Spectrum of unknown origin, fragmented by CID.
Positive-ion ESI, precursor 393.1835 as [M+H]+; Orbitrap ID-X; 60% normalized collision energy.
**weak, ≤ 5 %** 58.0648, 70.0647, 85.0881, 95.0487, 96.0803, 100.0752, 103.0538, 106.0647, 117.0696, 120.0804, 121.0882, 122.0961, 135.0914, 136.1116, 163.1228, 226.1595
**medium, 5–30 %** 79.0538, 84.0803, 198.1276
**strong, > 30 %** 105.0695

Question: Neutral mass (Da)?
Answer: 392.1770
Question: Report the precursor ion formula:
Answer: C20H29N2O4S+
Question: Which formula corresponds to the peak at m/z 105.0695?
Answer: C8H9+
Question: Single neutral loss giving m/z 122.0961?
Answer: C12H17NO4S
Question: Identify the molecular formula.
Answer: C20H28N2O4S
Question: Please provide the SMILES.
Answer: CC1OC2(CC3CCC(C2)N3S(=O)(=O)CCc2ccccc2)CN(C)C1=O
